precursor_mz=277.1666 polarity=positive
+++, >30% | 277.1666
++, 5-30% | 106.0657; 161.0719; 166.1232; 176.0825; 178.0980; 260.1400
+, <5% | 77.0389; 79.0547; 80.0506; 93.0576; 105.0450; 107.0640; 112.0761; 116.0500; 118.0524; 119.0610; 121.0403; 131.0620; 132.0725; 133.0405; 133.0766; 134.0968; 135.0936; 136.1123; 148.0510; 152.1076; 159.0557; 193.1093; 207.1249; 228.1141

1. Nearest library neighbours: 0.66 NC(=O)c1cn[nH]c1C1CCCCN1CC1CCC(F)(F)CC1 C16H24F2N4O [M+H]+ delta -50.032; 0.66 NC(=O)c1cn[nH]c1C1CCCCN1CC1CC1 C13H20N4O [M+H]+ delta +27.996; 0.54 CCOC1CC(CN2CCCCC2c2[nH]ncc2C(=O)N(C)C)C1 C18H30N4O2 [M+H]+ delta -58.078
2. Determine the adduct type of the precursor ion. [M+H]+
3. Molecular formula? C14H20N4O2
4. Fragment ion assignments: 260.1400 C14H18N3O2+, 178.0980 C9H12N3O+, 176.0825 C9H10N3O+, 166.1232 C10H16NO+, 161.0719 C9H9N2O+
5. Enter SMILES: COCC#CCN1CCCCC1c1[nH]ncc1C(N)=O
6. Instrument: Bruker timsTOF Pro 2
7. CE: 20/40/60 eV combined
8. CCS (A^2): 165.6
